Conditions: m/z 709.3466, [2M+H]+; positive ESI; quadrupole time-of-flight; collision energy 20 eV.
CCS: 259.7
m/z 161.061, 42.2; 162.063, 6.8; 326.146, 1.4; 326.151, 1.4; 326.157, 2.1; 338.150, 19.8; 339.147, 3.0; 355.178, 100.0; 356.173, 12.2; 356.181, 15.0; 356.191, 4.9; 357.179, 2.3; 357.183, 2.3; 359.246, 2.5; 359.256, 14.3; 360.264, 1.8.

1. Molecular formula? C19H22N4O3
2. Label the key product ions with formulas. 355.178 C19H23N4O3+, 338.150 C19H20N3O3+, 161.061 C10H9O2+
3. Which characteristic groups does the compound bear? lactam; methoxy; secondary amine; benzene ring; furan; pyrazole
4. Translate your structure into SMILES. COc1ccc2oc(CNC3CCC(=O)NC3c3cnn(C)c3)cc2c1
